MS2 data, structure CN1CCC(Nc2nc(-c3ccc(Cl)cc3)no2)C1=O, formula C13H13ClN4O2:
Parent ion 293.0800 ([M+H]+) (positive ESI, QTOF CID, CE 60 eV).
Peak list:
mz,intensity
70.0654,9
74.0150,10
75.0230,39
98.0607,9
98.9999,16
110.9999,100
113.0707,5
139.0062,3
151.0064,17
153.0225,7
